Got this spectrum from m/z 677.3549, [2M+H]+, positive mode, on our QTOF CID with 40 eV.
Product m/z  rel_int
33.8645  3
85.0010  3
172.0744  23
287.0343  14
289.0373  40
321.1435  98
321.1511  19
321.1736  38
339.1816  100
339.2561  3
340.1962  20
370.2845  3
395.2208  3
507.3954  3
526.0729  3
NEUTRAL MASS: 338.1743
FORMULA: C19H22N4O2
SMILES: Cc1nc(C)c(C(=O)NC2CCN(Cc3ccccc3)C2=O)nc1C
